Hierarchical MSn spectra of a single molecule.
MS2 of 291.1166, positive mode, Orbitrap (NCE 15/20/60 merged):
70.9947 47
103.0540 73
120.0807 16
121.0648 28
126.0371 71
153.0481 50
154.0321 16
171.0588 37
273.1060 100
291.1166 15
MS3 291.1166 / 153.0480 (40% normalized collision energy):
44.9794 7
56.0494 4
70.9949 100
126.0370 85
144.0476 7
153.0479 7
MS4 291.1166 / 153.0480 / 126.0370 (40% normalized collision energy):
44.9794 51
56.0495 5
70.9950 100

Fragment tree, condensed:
C15H19N2O2S+, minus C8H10O2 gives C7H9N2S+, minus CHN gives C6H8NS+
{"adduct": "[M+H]+", "formula": "C15H18N2O2S", "smiles": "c1ccccc1C(CO)NC(=O)Cc1csc(CC)n1"}
